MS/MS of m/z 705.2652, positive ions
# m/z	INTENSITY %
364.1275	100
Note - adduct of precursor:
[2M+Na]+
Molecular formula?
C18H19N3O4
Instrument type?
Bruker timsTOF Pro 2
Energy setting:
60 eV
CCS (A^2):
247.5
